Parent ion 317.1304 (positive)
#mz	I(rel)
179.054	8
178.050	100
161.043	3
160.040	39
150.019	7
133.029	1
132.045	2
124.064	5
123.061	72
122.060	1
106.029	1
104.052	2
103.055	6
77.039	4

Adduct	[M+H]+
Formula	C17H17FN2O3
Diagnostic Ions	77.039 = phenyl
Rdbe	10
Smiles	Cc1ccc(CNC(=O)c2coc3c2C(=O)NCCC3)cc1F
Instrument	Bruker timsTOF Pro 2
Collision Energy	40 eV
Ccs	176.8
